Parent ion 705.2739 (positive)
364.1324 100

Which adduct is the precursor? [2M+Na]+. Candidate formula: C20H20FNO3. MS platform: Bruker timsTOF Pro 2. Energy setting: 40 eV. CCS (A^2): 265.9.
